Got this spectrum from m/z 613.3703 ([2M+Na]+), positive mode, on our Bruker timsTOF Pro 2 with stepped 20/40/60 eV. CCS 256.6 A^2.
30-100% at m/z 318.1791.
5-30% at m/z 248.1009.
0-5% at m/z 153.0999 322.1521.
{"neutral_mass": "295.1896", "formula": "C15H25N3O3", "precursor_ion": "C30H50N6NaO6+", "fragments": "318.1791 C15H25N3NaO3+; 248.1009 C10H15N3NaO3+", "smiles": "CCC(CC)c1cc(C(=O)NCCNC(=O)C(C)C)on1"}
